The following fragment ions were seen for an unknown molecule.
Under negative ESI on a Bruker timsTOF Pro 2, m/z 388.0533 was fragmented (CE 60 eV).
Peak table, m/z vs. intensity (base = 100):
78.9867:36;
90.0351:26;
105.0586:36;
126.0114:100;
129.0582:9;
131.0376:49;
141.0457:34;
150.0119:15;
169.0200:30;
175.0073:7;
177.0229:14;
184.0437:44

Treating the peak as [M-H]- leaves a neutral of 388.0533 + 1.0073 = 389.0606 Da.
Of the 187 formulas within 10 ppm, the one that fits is C18H16ClN3O3S (+1.3 ppm, RDBE 12).
Main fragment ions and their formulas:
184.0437 C8H10NO2S-, loss of C10H5ClN2O
177.0229 C9H6ClN2-, loss of C9H9NO3S
175.0073 C9H4ClN2-, loss of C9H11NO3S
141.0457 C9H5N2-, loss of C9H10ClNO3S
105.0586 C7H7N-, loss of C11H8ClN2O3S
78.9867 CH3O2S-, loss of C17H12ClN3O
Substructures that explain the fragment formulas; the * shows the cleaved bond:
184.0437 *Nc1cccc(S(C)(=O)=O)c1C
177.0229 *c1cnn(-c2ccccc2Cl)c1
175.0073 *c1cnn(-c2ccccc2Cl)c1
141.0457 *c1cnn(-c2ccccc2*)c1
The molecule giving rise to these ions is CS(=O)(=O)c1cccc(NC(=O)c2cnn(-c3ccccc3Cl)c2)c1C (C18H16ClN3O3S).
